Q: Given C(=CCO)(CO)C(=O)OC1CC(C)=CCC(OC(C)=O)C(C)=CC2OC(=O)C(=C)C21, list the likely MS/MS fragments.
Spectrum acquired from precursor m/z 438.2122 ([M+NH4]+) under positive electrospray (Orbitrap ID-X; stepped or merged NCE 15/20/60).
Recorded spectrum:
MAJOR [above 30% of base peak]: 211.1121, 229.1226 | MODERATE [5-30%]: 142.0776, 143.0855, 155.0854, 157.1011, 168.0934, 181.1014, 183.1171, 193.1013 | MINOR [below 5%]: 128.0619, 153.0697
